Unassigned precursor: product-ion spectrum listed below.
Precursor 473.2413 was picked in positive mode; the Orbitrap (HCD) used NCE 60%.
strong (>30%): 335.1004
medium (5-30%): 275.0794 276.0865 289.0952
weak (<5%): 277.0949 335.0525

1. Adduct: [M]+
2. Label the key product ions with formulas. 335.1004 C17H14F3N2O2+; 289.0952 C16H12F3N2+; 276.0865 C15H11F3N2+; 275.0794 C15H10F3N2+
3. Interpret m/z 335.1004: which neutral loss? C10H18
4. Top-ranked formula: C27H32F3N2O2+
5. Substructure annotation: ester, benzene ring, imidazole, trifluoromethyl
6. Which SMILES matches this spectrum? CC1CCC(C(C)C)C(OC(=O)Cn2c(-c3cccc(C(F)(F)F)c3)[n+](C)c3ccccc32)C1
